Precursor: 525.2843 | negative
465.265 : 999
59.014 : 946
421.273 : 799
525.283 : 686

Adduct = [M-H]-
Neutral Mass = 526.2931
Formula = C31H42O7
Fragments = 421.273 C28H37O3-, 59.014 C2H3O2-
Class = Steroid esters
Smiles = C12CCC3C4(C)C=CC(=O)C(C)C4C(O)C(=O)C3(C)C1(C)CC(OC(C)=O)C2=C(CCC=C(C)C)C(=O)O
Name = Helvolinic acid
Instrument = Orbitrap ID-X
Collision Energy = NCE 20%
